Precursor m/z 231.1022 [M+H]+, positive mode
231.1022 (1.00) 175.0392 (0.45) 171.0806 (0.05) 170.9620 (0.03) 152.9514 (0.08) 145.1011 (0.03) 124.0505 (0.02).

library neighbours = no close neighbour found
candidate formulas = C7H14N6OS (-0.2 ppm), C9H17F3OS (-1.3 ppm), C11H15FO4 (-2.2 ppm), C14H14O3 (+2.7 ppm); 7 CHNOPSFCl formulas within 5 ppm
formula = C14H14O3
rdbe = 8
class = Phenylpropanoids and polyketides > Coumarins and derivatives > Hydroxycoumarins
np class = Shikimates and Phenylpropanoids > Coumarins
smiles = CC(C)=CCc1cc2ccc(=O)oc2cc1O
name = Demethylsuberosin
reported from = Angelica gigas, Brosimum rubescens, Citrus sulcata, Citrus medica and 5 more
instrument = Orbitrap ID-X
collision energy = NCE 20%
